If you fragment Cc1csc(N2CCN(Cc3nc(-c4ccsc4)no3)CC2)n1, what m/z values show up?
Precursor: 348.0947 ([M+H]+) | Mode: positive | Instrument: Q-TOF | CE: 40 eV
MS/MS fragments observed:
<peaks>
80.051;13 C5H6N+
82.066;34 C5H8N+
114.038;3
115.034;41 C4H7N2S+
127.033;5 C5H7N2S+
139.033;3 C6H7N2S+
141.049;100 C6H9N2S+
153.049;8 C7H9N2S+
155.052;4
165.049;3 C8H9N2S+
167.065;20 C8H11N2S+
196.091;38 C9H14N3S+
</peaks>
CCS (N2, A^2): 182.1
